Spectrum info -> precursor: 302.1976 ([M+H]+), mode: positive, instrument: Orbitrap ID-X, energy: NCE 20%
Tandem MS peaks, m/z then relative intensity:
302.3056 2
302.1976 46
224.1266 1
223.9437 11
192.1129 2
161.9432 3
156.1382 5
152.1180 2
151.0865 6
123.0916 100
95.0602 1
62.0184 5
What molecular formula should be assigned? C16H23N5O. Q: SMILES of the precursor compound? CCOc1ncnc2c1CN(CCc1cnn(CC)c1)CC2.
